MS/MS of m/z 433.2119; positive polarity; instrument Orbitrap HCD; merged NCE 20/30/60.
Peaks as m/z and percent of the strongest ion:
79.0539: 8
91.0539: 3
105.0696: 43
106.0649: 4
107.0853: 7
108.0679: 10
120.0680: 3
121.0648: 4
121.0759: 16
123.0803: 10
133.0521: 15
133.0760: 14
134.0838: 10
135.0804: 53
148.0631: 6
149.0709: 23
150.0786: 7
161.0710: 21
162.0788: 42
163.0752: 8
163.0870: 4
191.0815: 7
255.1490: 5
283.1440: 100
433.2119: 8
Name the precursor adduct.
[M+H]+
How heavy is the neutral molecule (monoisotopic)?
432.2049
Best-matching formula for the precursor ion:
C26H29N2O4+
Peak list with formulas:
283.1440 C17H19N2O2+; 162.0788 C9H10N2O+; 149.0709 C8H9N2O+; 135.0804 C9H11O+; 105.0696 C8H9+
What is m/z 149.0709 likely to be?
C8H9N2O+
Which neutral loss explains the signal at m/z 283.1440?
C9H10O2
Candidate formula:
C26H28N2O4
Ring/double-bond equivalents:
14
Substructures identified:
amide, benzene ring
Structure, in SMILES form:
Cc1cccc(C)c1OCC(=O)Nc1cccc(NC(=O)COc2c(C)cccc2C)c1
Name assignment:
2-(2,6-dimethylphenoxy)-N-(3-{[(2,6-dimethylphenoxy)acetyl]amino}phenyl)acetamide
